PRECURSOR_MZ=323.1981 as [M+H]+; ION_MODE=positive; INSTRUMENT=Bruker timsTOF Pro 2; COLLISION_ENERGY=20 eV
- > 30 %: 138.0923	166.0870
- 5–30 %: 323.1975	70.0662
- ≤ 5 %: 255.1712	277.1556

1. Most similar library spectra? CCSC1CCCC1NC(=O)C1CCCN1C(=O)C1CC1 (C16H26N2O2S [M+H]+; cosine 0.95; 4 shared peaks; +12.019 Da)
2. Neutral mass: 322.1893
3. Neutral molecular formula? C17H26N2O4
4. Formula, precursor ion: C17H27N2O4+
5. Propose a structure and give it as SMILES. CCOC(=O)C1CCC(NC(=O)C2CCCN2C(=O)C2CC2)C1
